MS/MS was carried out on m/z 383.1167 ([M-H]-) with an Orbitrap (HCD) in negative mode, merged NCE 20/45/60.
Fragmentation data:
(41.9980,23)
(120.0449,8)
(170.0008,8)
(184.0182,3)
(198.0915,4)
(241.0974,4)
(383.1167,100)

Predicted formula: C21H21ClN2O3. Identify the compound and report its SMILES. COc1cc(Cl)ccc1C(=O)N1CC2CC(NC(=O)c3ccccc3)C1C2.
